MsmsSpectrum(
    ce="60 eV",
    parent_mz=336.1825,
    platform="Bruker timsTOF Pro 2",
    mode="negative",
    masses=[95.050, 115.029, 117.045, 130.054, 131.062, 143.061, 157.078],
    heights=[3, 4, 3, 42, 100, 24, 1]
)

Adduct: [M-H]-
Neutral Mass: 337.1903
Precursor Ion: C19H22N5O-
Fragments: 143.061 C9H7N2-, 131.062 C8H7N2-, 130.054 C8H6N2-, 115.029 C7H3N2-
Formula: C19H23N5O
Rdbe: 11
Groups: amide, benzene ring, pyrrolidine, imidazole, pyrazole
Smiles: O=C(CCCc1nc2ccccc2[nH]1)N1CCCC1Cn1cccn1
